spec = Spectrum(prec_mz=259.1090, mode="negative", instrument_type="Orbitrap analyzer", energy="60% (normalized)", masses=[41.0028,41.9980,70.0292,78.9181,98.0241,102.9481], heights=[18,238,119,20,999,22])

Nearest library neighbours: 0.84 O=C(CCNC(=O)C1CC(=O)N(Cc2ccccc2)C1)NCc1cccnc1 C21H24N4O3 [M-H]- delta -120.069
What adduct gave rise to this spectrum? [M-H]-
Formula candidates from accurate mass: C14H16N2O3 (+0.7 ppm), C12H18F2N2S (+1.5 ppm), C11H17FN2O4 (-3.7 ppm), C10H20F3O2P (+3.7 ppm), C8H17N6O2P (+4.7 ppm); 10 CHNOPSFCl formulas within 5 ppm
Which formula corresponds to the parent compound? C14H16N2O3
Are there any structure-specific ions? 41.9980 = cyanate
Q: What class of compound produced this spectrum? Carboxylic acids and derivatives
Give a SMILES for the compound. COC(=O)C(Cc1c[nH]c2ccccc12)NC(C)=O
